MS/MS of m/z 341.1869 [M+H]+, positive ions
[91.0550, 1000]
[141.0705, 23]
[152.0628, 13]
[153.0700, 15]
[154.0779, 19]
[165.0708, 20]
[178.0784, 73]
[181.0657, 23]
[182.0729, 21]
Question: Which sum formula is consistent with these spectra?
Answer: C20H24N2O3
Question: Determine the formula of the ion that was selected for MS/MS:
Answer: C20H25N2O3+
Question: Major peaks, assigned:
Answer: 178.0784 C14H10+; 91.0550 C7H7+
Question: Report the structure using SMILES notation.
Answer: COC1CC(C(N)=O)N(Cc2ccccc2OCc2ccccc2)C1
Question: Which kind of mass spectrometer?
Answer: Bruker timsTOF Pro 2
Question: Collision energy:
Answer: 60 eV
Question: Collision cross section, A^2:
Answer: 175.7
